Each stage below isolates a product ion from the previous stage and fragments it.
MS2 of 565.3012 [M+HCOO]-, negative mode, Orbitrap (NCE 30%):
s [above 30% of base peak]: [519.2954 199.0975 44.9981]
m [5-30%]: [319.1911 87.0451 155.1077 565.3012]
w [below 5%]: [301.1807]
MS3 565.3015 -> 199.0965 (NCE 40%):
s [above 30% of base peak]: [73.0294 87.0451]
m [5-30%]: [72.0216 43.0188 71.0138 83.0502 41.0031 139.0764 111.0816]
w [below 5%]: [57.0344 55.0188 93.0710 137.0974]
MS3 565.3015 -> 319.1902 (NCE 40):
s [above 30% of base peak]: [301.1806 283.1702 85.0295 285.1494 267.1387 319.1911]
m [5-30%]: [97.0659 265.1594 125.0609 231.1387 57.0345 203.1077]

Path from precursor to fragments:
C30H45O10- -(C20H30O6)-> C10H15O4-
C30H45O10- -(C11H18O6)-> C19H27O4-
FORMULA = C29H44O8
NAME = Cyasterone
SMILES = C1=C2C(CCC3(C)C(C(C)(O)C(O)CC4C(C)OC(=O)C4C)CCC23O)C2(C)CC(O)C(O)CC2C1=O
